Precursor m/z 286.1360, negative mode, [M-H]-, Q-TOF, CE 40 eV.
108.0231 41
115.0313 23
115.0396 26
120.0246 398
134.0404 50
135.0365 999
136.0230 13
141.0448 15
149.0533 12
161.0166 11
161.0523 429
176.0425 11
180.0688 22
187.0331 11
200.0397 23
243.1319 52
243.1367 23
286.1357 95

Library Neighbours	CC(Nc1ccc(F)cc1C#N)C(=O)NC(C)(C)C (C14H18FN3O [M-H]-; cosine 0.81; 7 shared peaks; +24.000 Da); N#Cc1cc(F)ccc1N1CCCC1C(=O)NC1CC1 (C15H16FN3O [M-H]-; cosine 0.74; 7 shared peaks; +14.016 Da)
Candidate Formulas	C16H18FN3O (-0.4 ppm), C13H19F2N3O2 (-4.4 ppm), C11H21N5O2S (+5.9 ppm), C8H19F2N5O4 (+9.6 ppm); 16 CHNOPSFCl formulas within 10 ppm
Formula	C16H18FN3O
Fragments	243.1319 C15H16FN2-, 161.0523 C9H6FN2-, 135.0365 C7H4FN2-, 120.0246 C7H3FN-
Smiles	N#Cc1c(F)cccc1N1C(C(N)=O)CC2CCCCC21
